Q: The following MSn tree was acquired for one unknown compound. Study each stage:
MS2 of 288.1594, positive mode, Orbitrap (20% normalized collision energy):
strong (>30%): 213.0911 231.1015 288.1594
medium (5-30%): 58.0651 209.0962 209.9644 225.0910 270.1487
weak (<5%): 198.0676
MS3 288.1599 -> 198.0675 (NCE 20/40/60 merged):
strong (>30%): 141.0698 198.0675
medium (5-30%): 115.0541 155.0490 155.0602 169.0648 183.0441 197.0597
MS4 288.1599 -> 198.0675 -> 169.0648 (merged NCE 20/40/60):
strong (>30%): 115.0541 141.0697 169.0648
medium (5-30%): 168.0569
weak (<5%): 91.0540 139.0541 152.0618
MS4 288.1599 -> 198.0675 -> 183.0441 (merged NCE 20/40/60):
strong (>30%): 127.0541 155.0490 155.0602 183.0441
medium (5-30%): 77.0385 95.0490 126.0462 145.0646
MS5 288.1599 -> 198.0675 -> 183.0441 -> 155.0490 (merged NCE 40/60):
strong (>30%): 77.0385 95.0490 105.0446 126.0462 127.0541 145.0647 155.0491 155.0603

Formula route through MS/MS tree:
C17H22NO3+ -(C4H12NO)-> C13H10O2+ -(CHO)-> C12H9O+
C17H22NO3+ -(C4H12NO)-> C13H10O2+ -(CH3)-> C12H7O2+ -(CO)-> C11H7O+
{"adduct": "[M+H]+", "formula": "C17H21NO3", "smiles": "COc1ccc2c3c1OC1CC(O)C=CC31CCN(C)C2", "name": "galanthamine", "main_family": "Amaryllidaceae"}
